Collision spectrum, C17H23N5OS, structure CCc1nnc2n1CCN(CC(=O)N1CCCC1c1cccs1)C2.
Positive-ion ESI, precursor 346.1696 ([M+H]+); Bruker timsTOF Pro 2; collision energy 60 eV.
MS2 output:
Major (>30%): 110.072 [C5H8N3+] 151.099 [C7H11N4+] 124.088 [C6H10N3+] 152.106 [C9H14NO+] 137.083 [C6H9N4+] 97.011 [C5H5S+] 137.043 [C8H9S+] 137.108 [C8H13N2+]
Moderate (5-30%): 135.093 [C8H11N2+] 122.084 [C7H10N2+] 103.055 125.095
